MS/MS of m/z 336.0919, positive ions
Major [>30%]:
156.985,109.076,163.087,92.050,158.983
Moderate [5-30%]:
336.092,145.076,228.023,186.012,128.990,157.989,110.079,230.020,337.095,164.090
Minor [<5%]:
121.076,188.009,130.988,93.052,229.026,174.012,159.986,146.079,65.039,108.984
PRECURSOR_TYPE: [M+H]+. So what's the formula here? C16H15ClFN3O2. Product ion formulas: 163.087 C9H11N2O+; 156.985 C7H3ClFO+; 145.076 C9H9N2+; 109.076 C6H9N2+; 92.050 C6H6N+. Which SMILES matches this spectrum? Cc1ccc(NC(=O)CCNC(=O)c2ccc(Cl)cc2F)nc1. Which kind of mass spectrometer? Bruker timsTOF Pro 2. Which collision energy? stepped 20/40/60 eV. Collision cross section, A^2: 178.1.
